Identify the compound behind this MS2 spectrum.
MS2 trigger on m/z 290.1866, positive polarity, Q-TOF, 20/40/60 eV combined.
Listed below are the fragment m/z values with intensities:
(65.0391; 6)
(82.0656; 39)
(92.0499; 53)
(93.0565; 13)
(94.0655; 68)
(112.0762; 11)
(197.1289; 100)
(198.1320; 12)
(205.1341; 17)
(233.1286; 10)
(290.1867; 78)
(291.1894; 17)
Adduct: [M+H]+
Formula: C16H23N3O2
Smiles: O=C(NC1CC1)C(O)C1CCN(Cc2cccnc2)CC1
Name: N-cyclopropyl-2-hydroxy-2-{1-[(pyridin-3-yl)methyl]piperidin-4-yl}acetamide
